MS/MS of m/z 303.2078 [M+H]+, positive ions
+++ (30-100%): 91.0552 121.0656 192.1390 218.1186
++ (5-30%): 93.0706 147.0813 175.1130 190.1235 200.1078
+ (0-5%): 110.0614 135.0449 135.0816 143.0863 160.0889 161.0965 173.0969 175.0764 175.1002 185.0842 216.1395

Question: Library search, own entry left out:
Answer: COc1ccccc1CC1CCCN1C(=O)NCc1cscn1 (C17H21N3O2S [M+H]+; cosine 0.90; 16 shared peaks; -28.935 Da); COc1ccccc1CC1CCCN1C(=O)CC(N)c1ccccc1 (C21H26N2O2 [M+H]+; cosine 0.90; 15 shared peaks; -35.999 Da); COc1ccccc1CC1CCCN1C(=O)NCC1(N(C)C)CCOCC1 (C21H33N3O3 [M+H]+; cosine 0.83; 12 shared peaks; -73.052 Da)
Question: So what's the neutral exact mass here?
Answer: 302.1994
Question: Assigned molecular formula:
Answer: C18H26N2O2
Question: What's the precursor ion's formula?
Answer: C18H27N2O2+
Question: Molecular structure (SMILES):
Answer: COc1ccccc1CC1CCCN1C(=O)CC1(N)CCC1
Question: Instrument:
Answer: Bruker timsTOF Pro 2
Question: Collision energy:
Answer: 40 eV
